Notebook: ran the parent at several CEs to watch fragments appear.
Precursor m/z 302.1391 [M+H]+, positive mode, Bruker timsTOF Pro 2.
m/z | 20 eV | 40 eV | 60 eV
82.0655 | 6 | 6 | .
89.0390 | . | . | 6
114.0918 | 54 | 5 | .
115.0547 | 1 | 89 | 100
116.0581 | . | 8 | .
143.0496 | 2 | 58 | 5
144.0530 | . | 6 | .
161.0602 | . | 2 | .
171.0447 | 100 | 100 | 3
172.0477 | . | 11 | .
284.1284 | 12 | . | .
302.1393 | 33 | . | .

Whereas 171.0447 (C11H7O2+) is the most intense fragment under gentle conditions, 115.0547 (C9H7+) prevails under harsh ones.
Q: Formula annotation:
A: C17H19NO4
Q: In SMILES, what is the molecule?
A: COC1CC(CO)N(C(=O)c2cccc(-c3ccoc3)c2)C1
Q: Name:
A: [(2S,4S)-1-[3-(furan-3-yl)benzoyl]-4-methoxypyrrolidin-2-yl]methanol
